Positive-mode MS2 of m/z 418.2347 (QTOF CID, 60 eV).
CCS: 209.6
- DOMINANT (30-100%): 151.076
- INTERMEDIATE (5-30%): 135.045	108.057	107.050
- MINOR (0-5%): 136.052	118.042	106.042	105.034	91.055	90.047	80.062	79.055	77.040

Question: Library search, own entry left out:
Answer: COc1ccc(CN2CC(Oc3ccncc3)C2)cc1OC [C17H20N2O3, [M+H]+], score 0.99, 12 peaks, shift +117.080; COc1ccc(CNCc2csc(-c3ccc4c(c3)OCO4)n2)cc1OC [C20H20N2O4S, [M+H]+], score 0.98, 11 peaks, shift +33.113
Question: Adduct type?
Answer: [M+H]+
Question: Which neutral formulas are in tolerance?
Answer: C22H31N3O5 (+2.5 ppm), C22H40ClNS2 (-3.9 ppm), C22H31F4NO2 (-4.0 ppm); 79 CHNOPSFCl formulas within 10 ppm
Question: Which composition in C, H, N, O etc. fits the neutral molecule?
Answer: C22H31N3O5
Question: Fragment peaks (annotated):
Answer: 151.076 C9H11O2+, 135.045 C8H7O2+, 107.050 C7H7O+, 91.055 C7H7+
Question: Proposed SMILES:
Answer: COc1ccc(CN2CCC(OC)(c3nc(C4CCOCC4)no3)CC2)cc1OC
